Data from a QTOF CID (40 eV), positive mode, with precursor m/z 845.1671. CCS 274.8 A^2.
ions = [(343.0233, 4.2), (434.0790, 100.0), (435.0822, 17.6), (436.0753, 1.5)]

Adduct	[2M+Na]+
Formula	C20H17N3O5S
